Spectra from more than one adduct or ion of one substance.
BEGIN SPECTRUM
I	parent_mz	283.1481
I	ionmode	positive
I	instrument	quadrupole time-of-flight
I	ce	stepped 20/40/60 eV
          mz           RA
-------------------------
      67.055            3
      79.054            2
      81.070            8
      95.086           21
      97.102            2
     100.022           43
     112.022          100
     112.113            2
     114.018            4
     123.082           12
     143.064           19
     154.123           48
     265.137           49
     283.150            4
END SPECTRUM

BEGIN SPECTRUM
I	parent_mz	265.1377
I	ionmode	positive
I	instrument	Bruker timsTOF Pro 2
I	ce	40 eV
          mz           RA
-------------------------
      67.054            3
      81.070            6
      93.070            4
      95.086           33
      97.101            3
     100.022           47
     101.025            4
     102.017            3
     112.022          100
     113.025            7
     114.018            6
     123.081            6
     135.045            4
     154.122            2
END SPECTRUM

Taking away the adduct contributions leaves 282.1408 from 283.1481 as [M+H]+, 282.1410 from 265.1377 as [M+H-H2O]+.
State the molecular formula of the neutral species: C14H22N2O2S
Assigned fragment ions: from the [M+H-H2O]+ precursor, 123.081 C8H11O+, 112.022 C5H6NS+, 100.022 C4H6NS+, 95.086 C7H11+, 81.070 C6H9+
Can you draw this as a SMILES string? CN(CCc1nccs1)C(=O)CC1(O)CCCCC1
